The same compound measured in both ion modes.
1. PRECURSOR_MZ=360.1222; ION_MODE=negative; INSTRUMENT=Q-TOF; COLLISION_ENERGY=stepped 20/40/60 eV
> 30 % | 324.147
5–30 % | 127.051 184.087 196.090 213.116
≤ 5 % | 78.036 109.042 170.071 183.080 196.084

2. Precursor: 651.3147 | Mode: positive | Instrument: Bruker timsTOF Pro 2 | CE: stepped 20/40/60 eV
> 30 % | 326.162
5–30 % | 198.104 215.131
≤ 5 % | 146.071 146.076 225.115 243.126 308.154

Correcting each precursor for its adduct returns 325.1528 from 360.1222 as [M+Cl]-, 325.1537 from 651.3147 as [2M+H]+.
Q: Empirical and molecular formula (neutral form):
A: C17H19N5O2
Q: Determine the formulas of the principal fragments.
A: from the [2M+H]+ precursor, 326.162 C17H20N5O2+; 308.154 C17H18N5O+; 198.104 C12H12N3+; 146.071 C8H8N3+
Q: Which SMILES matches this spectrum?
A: O=C1CCC(C(=O)N2CCCC2c2nc(-c3ccccc3)n[nH]2)N1
